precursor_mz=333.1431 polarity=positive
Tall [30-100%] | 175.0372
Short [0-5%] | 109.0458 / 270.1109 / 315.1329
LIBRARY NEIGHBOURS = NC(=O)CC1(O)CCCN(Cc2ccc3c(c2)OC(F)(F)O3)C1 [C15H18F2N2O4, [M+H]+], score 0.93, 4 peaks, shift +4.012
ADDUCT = [M+H]+
NEUTRAL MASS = 332.1348
CANDIDATE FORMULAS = C15H19F3N2O3 (+3.2 ppm), C21H20N2S (+3.3 ppm), C13H19ClF2N6 (+9.2 ppm); 62 CHNOPSFCl formulas within 10 ppm
FORMULA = C15H19F3N2O3
SMILES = NC(=O)CC1(O)CCCN(Cc2ccc(OC(F)(F)F)cc2)C1
INSTRUMENT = Bruker timsTOF Pro 2
COLLISION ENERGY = 40 eV
CCS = 173.8
